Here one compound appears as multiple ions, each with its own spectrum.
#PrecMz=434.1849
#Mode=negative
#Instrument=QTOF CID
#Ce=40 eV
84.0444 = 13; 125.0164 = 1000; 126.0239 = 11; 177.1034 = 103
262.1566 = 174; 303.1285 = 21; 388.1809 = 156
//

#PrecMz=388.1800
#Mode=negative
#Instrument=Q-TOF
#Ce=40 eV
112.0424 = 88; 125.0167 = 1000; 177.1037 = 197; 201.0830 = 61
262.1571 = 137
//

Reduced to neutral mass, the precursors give 389.1867 from 434.1849 as [M+HCOO]-, 389.1873 from 388.1800 as [M-H]-.
Molecular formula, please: C21H28ClN3O2
Which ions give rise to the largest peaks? from the [M-H]- precursor, 177.1037 C10H13N2O-, 125.0167 C7H6Cl-
Propose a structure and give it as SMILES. CCc1nn(C)c(CC)c1CC(=O)NC1(Cc2ccc(Cl)cc2)CCOC1
